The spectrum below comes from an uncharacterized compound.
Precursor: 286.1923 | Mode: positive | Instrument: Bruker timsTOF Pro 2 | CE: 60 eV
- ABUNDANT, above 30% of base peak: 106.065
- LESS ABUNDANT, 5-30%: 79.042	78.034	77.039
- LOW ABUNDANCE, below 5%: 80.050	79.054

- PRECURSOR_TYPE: [M+H]+
- Which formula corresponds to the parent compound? C17H23N3O
- Structure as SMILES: CC1CC(C)CC(c2noc(C(C)c3cccnc3)n2)C1
- Common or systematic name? 3-{1-[3-(3,5-dimethylcyclohexyl)-1,2,4-oxadiazol-5-yl]ethyl}pyridine
